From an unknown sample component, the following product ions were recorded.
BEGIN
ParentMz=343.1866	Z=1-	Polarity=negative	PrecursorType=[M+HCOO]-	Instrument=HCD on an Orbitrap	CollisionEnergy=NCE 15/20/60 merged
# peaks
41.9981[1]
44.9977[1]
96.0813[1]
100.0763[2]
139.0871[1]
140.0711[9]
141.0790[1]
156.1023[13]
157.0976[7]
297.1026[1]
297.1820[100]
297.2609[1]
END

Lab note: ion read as [M+HCOO]-, so M = 343.1866 - 44.9982 = 298.1884 Da.
Within 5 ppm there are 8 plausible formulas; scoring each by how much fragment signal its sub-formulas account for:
C9H27N6O3P +0.6 ppm, 19%
C16H27FN2S +1.7 ppm, 27%
C15H26N2O4 -2.9 ppm, 27%
Tie-break: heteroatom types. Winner C15H26N2O4 (-2.9 ppm, RDBE 4); runner-up C16H27FN2S needs more element kinds.
Proposed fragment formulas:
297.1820 C15H25N2O4-, loss of formic acid from the adduct (CH2O2)
157.0976 C7H13N2O2-, loss of C9H14O4
156.1023 C8H14NO2-, loss of C8H13NO4
140.0711 C7H10NO2-, loss of C9H17NO4
Rough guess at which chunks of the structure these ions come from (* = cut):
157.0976 *N(*)C(=O)CNC(=O)C(C)(C)C
156.1023 *N1CCC(CCC(=O)O)CC1
140.0711 *C(=O)CNC(=O)C(C)(C)C
These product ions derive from CC(C)(C)C(=O)NCC(=O)N1CCC(CCC(=O)O)CC1, molecular formula C15H26N2O4.
